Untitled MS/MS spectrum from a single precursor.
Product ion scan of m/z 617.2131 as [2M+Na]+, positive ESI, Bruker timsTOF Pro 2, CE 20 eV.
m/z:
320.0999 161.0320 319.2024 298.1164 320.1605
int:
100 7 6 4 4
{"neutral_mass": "297.1113", "precursor_ion": "C32H30N6NaO6+", "fragments": "320.0999 C16H15N3NaO3+", "formula": "C16H15N3O3", "rdbe": "11", "groups": "carboxylic acid, amide, benzene ring", "smiles": "Cc1cnc(C(=O)N2Cc3ccccc3CC2C(=O)O)cn1"}
